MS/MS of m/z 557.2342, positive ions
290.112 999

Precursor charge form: [2M+Na]+. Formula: C12H17N3O4. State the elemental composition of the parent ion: C24H34N6NaO8+. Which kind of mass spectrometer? Bruker timsTOF Pro 2. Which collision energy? 40 eV. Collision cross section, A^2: 228.1.
